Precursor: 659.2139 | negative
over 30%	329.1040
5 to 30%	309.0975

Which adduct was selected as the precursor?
[2M-H]-
Identify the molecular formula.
C14H14F4N4O
MS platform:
Bruker timsTOF Pro 2
Collision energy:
20 eV
Collision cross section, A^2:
235.5
